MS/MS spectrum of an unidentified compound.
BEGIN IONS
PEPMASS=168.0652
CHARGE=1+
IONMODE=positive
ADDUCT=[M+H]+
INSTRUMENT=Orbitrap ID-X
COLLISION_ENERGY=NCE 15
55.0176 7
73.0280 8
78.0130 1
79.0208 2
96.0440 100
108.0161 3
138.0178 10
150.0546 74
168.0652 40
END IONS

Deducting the [M+H]+ adduct from the precursor gives 168.0652 - 1.0073 = 167.0579 Da.
Considering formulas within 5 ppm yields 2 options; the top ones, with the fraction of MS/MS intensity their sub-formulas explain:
C6H11F2NS -0.6 ppm, 5%
C8H9NO3 -1.9 ppm, 97%
m/z 96.0440 is explained by C8H9NO3 as C5H6NO+; no subformula of C6H11F2NS matches it.
Taking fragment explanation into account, C8H9NO3 ranks highest (-1.9 ppm; RDBE 5).
So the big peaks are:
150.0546 C8H8NO2+, loss of water (H2O)
96.0440 C5H6NO+, loss of C3H4O2
73.0280 C3H5O2+, loss of C5H5NO
55.0176 C3H3O+, loss of C5H7NO2
Observed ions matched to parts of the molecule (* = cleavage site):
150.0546 *C(=O)CCn1ccccc1=O
96.0440 *n1ccccc1=O
73.0280 *CCC(=O)O
55.0176 *CCC(*)=O
Answer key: 3-(2-oxopyridin-1(2H)-yl)propanoic acid (C8H9NO3); SMILES O=C(O)CCn1ccccc1=O
